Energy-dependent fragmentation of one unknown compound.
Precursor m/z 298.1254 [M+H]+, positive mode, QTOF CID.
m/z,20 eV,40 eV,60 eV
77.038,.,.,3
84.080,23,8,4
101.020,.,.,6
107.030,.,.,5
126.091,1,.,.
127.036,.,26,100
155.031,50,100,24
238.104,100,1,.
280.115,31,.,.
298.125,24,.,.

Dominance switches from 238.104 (C13H14F2NO+) to 127.036 (C7H5F2+) across the collision energy range.
- Proposed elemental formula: C15H17F2NO3
- Connectivity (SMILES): c1(C(=O)N2CCCCC2CC(=O)O)ccc(C(F)F)cc1
